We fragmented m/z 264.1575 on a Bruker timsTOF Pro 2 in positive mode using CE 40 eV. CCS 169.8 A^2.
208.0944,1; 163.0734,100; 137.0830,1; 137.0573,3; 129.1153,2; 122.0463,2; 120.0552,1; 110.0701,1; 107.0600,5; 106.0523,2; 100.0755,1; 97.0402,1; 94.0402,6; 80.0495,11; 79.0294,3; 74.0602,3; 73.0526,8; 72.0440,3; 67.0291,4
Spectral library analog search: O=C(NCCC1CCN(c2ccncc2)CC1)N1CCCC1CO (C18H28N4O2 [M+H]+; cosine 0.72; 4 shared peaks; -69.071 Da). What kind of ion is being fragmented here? [M+H]+. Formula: C11H17N7O. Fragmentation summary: 163.0734 C6H7N6+, 107.0600 C6H7N2+, 80.0495 C5H6N+. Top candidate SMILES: C(=O)(NC(C)(C)C)C(C)Nc1ccc2nnnn2n1.
